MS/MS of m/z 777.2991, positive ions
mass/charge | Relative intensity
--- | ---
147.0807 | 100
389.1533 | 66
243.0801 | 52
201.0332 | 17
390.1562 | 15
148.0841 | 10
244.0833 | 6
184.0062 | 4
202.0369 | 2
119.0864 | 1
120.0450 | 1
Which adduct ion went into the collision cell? [2M+H]+
Write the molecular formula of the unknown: C20H24N2O4S
rdbe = 10
Which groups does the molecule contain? amide; phenol; sulfonamide; benzene ring
Which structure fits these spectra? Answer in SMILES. CC(C)NS(=O)(=O)c1cccc(C(=O)NC2CCCc3c(O)cccc32)c1
Identified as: N-(5-hydroxy-1,2,3,4-tetrahydronaphthalen-1-yl)-3-[(propan-2-yl)sulfamoyl]benzamide
Which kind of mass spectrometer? Bruker timsTOF Pro 2
Energy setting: 20/40/60 eV combined
CCS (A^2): 279.4
